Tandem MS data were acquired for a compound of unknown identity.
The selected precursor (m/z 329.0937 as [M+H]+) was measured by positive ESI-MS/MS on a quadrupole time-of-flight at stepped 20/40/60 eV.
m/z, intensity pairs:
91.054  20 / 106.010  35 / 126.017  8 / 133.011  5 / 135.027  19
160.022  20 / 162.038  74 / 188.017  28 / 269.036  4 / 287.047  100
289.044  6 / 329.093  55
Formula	C15H15F3N2OS
Groups	amide, benzene ring, thiazole, trifluoromethyl
Smiles	CC(C)N(CC(F)(F)F)C(=O)c1ccc(-c2cscn2)cc1
